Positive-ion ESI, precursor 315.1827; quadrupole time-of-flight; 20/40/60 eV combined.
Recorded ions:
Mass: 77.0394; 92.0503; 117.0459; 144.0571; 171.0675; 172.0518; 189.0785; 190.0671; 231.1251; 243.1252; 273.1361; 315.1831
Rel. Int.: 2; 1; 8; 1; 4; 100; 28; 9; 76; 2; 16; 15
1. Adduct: [M+H]+
2. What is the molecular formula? C17H22N4O2
3. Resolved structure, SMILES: CC(C)N(C(=O)c1ncn(-c2ccccc2)n1)C1CCOCC1
4. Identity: N-(oxan-4-yl)-1-phenyl-N-(propan-2-yl)-1H-1,2,4-triazole-3-carboxamide
